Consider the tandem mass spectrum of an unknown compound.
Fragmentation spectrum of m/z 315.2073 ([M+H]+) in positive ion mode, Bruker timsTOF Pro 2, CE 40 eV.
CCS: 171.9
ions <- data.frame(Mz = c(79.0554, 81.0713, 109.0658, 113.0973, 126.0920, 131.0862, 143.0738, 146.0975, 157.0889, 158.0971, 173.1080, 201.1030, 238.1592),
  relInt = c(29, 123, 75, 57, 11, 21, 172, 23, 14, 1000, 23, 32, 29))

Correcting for [M+H]+, the parent compound comes out at 315.2073 - 1.0073 = 314.2000 Da.
Neutral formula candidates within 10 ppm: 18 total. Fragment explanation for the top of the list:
C10H28FN6O2P +1.5 ppm, 69%
C19H26N2O2 +1.9 ppm, 87%
C9H24F2N8O2 +3.2 ppm, 72%
C12H23FN8O +6.8 ppm, 23%
C14H24F2N6 -9.6 ppm, 16%
Preferred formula C19H26N2O2 -- +1.9 ppm, RDBE 8, strongest fragment support.
MS2 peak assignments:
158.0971 C11H12N+, loss of C8H15NO2
143.0738 C10H9N+, loss of C9H18NO2
113.0973 C7H13O+, loss of C12H14N2O
109.0658 C7H9O+, loss of C12H18N2O
81.0713 C6H9+, loss of C13H18N2O2
Formula C19H26N2O2 - structure COC1(C(=O)NCCc2c[nH]c3c(C)cccc23)CCCCC1.
